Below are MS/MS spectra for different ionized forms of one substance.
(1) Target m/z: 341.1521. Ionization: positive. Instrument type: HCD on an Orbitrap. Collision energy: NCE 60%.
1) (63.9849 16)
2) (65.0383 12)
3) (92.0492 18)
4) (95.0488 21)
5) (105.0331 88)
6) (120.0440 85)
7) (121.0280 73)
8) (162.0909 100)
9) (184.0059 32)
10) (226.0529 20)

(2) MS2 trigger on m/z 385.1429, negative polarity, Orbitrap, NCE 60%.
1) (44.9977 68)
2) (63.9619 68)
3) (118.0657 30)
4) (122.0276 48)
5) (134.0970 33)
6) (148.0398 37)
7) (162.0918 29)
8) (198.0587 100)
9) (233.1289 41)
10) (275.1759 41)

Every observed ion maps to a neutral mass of 340.1448 from 341.1521 as [M+H]+; 340.1447 from 385.1429 as [M+HCOO]-.
Formula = C16H24N2O4S
Fragments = from the [M+H]+ precursor, 184.0059 C7H6NO3S+, 162.0909 C10H12NO+, 120.0440 C7H6NO+, 105.0331 C7H5O+, 95.0488 C6H7O+
Name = 4-(3-hydroxy-4-methylpiperidine-1-carbonyl)-N-(propan-2-yl)benzene-1-sulfonamide
Smiles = CC(C)NS(=O)(=O)c1ccc(C(=O)N2CCC(C)C(O)C2)cc1
